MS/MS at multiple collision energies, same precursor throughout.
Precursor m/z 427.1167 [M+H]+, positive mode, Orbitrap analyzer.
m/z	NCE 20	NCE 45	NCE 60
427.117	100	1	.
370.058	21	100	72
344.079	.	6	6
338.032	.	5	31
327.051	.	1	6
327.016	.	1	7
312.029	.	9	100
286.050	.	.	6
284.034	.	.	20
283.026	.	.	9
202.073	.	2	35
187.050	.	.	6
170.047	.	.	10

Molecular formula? C21H19ClN4O4
Ontology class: Quinoline carboxamides
SMILES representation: COc1cc2nccc(Oc3ccc(NC(=O)NC4CC4)c(Cl)c3)c2cc1C(N)=O
Compound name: Lenvatinib
